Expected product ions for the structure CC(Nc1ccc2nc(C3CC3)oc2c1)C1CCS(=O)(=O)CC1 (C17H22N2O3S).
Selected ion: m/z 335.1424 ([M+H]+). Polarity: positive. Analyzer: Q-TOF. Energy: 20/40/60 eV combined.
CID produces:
strong (>30%): 335.143 [C17H23N2O3S+]
medium (5-30%): 187.087 [C11H11N2O+] 175.087 [C10H11N2O+] 174.080 [C10H10N2O+] 161.066 [C7H13O2S+] 159.065 95.086 [C7H11+] 80.050
weak (<5%): 201.103 [C12H13N2O+] 145.077 [C9H9N2+] 130.066 [C9H8N+]
